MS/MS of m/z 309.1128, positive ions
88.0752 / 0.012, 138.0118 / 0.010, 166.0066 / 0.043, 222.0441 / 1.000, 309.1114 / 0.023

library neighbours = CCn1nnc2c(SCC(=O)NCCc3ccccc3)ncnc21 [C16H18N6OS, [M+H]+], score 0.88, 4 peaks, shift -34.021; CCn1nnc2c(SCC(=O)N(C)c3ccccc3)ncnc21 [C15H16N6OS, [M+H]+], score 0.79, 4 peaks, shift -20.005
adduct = [M+H]+
formula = C12H16N6O2S
precursor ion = C12H17N6O2S+
fragments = 222.0441 C8H8N5OS+
neutral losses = C4H9NO (morpholine) to 222.0441
smiles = CCn1nnc2c(SCC(=O)N3CCOCC3)ncnc21
instrument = Orbitrap ID-X
collision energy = 20% (normalized)
